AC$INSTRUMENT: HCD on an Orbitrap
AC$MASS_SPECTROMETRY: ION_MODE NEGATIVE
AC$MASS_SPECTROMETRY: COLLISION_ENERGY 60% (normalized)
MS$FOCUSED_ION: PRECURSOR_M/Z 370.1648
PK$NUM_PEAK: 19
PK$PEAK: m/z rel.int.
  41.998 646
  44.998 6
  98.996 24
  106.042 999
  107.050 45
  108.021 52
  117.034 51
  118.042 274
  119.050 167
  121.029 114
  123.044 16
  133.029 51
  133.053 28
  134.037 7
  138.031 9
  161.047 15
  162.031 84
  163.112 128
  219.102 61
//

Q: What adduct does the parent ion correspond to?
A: [M-H]-
Q: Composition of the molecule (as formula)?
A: C21H25NO5
Q: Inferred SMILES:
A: CC(C)(C)Oc1ccc(CC(NC(=O)OCc2ccccc2)C(=O)O)cc1
Q: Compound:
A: Z-TYR(TBU)-OH
